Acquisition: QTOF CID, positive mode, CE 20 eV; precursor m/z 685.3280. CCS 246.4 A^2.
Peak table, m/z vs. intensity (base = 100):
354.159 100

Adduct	[2M+Na]+
Formula	C18H22FN3O2
